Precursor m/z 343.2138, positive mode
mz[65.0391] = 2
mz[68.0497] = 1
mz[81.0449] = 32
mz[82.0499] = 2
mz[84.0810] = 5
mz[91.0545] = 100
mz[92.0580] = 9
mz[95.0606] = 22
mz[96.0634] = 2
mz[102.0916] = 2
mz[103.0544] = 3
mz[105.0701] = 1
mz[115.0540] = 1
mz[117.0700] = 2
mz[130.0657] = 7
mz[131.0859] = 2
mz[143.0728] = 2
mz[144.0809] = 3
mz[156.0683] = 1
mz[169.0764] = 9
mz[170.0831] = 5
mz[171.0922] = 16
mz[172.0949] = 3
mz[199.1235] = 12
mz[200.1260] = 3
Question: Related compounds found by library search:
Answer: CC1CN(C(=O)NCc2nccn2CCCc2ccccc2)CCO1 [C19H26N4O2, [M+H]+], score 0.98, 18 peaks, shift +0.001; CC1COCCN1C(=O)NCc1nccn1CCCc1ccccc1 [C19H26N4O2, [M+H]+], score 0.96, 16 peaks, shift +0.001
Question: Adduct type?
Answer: [M+H]+
Question: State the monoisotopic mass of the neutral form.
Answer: 342.2056
Question: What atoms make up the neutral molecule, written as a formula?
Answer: C19H26N4O2
Question: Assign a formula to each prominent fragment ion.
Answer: 199.1235 C13H15N2+, 95.0606 C5H7N2+, 91.0545 C7H7+, 84.0810 C5H10N+, 81.0449 C4H5N2+
Question: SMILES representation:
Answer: O=C(NCc1nccn1CCCc1ccccc1)N1CCCC(O)C1
Question: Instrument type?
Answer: Bruker timsTOF Pro 2
Question: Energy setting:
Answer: 60 eV
Question: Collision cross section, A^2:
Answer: 182.0
